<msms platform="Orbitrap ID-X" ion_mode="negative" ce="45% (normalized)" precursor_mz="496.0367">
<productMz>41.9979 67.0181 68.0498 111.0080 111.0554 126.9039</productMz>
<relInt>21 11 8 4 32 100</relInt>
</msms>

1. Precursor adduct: [M-H]-
2. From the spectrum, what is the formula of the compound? C19H20IN3O5
3. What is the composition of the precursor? C19H19IN3O5-
4. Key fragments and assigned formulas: 41.9979 CNO-
5. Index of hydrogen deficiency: 11
6. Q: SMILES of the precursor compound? CCOC(=O)N1CCN(C(=O)c2cc(I)ccc2NC(=O)c2ccco2)CC1
